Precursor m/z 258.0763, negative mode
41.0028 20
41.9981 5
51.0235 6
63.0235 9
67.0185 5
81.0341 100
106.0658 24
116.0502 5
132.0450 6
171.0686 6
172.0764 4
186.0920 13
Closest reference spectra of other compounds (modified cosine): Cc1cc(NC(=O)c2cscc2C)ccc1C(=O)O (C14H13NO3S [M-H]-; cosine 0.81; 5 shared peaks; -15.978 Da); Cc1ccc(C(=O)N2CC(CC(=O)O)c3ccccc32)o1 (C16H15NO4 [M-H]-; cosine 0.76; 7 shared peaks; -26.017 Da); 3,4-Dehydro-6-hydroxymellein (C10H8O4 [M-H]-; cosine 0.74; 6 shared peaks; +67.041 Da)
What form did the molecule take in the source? [M-H]-
Formula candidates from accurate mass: C9H13F4NO3 (+1.6 ppm), C15H14FNS (+1.8 ppm), C12H15F2NOS (-2.6 ppm), C14H13NO4 (-3.4 ppm); 10 CHNOPSFCl formulas within 5 ppm
MolecularFormula: C14H13NO4
Which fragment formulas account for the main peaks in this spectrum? 186.0920 C12H12NO-; 171.0686 C11H9NO-; 106.0658 C7H8N-; 81.0341 C5H5O-; 63.0235 C5H3-
Structural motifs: carboxylic acid, amide, benzene ring, furan
Molecular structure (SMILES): Cc1cccc(C(=O)O)c1NC(=O)c1ccoc1C
Name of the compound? 3-methyl-2-(2-methylfuran-3-amido)benzoic acid
MS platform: Orbitrap ID-X
Energy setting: NCE 60
